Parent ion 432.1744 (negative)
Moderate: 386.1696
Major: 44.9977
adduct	[M+HCOO]-
neutral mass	387.1770
formula	C18H24F3N3O3
precursor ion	C19H25F3N3O5-
fragments	386.1696 C18H23F3N3O3-
neutral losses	CH2O2 (formic acid from the adduct) to 386.1696
groups	amide, tertiary amine, piperidine, furan, trifluoromethyl
smiles	O=C(NC1CCN(C(=O)c2ccco2)CC1)C1CCCN(CC(F)(F)F)C1
instrument	Orbitrap ID-X
collision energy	NCE 15/20/60 merged
